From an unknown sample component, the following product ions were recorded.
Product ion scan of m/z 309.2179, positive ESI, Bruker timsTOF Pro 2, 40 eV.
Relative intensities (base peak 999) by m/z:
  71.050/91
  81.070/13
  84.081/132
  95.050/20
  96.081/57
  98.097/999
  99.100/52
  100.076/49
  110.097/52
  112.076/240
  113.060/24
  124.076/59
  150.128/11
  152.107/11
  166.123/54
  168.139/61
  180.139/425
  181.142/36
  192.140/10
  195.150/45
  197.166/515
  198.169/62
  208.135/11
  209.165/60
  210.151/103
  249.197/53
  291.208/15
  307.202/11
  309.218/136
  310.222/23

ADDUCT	[M+H]+
NEUTRAL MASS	308.2100
FRAGMENTS	197.166 C11H21N2O+; 180.139 C11H18NO+; 98.097 C6H12N+
FORMULA	C17H28N2O3
RDBE	5
SMILES	O=C(O)CC1(CN2CCC(CN3CCCCC3=O)CC2)CC1
